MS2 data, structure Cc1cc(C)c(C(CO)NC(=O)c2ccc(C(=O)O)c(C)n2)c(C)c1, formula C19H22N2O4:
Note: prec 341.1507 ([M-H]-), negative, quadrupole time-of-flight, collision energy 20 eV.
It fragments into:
> pico 297.161 intens. 999 (C18H21N2O2-)
> pico 267.150 intens. 204 (C17H19N2O-)
> pico 341.150 intens. 183 (C19H21N2O4-)
> pico 135.056 intens. 149 (C7H7N2O-)
